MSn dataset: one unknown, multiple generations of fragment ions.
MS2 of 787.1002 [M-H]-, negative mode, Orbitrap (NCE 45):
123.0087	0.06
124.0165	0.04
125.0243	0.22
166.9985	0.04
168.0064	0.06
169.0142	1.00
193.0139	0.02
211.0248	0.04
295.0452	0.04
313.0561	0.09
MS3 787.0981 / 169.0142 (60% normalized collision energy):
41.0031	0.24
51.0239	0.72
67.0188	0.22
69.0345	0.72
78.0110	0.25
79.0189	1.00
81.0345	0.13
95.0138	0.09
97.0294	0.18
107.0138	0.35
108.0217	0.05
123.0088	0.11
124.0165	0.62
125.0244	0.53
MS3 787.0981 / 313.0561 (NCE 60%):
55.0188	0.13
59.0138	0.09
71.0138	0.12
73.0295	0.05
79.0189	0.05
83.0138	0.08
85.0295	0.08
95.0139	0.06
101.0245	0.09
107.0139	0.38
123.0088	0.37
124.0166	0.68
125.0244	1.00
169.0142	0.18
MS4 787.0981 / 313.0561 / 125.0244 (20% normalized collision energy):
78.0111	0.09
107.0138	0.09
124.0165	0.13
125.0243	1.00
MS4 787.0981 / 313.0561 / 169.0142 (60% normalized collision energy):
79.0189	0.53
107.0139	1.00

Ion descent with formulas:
C34H27O22-, minus C27H22O17 gives C7H5O5-
formula: C34H28O22
class: Phenylpropanoids and polyketides / Tannins
np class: Shikimates and Phenylpropanoids; Phenolic acids (C6-C1); Gallotannins
smiles: O=C(OCC1OC(OC(=O)c2cc(O)c(O)c(O)c2)C(O)C(OC(=O)c2cc(O)c(O)c(O)c2)C1OC(=O)c1cc(O)c(O)c(O)c1)c1cc(O)c(O)c(O)c1
name: 1,3,4,6-Tetragalloylglucose
